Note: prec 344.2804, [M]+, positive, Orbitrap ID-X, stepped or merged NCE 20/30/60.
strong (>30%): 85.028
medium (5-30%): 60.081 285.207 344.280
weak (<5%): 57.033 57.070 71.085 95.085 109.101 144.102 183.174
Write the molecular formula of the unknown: C19H38NO4+
How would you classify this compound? Lipids and lipid-like molecules > Fatty Acyls > Fatty acid esters
Classify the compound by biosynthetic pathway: Fatty acids; Fatty esters
Annotation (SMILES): C(CCC)CCCCCCCC(=O)OC(CC(=O)O)C[N+](C)(C)C
Give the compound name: Lauroylcarnitine
Anyone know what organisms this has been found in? Homo sapiens
